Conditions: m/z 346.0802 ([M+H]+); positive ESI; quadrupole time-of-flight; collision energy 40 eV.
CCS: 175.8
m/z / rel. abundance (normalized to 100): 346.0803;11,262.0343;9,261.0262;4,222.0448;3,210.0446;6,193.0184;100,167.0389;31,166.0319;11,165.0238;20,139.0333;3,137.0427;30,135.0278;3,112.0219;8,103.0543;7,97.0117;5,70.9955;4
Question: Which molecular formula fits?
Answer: C15H15N5OS2
Question: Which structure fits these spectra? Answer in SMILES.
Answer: Cc1nc(-c2nnc[nH]2)sc1C(=O)N1CCCC1c1ccsc1
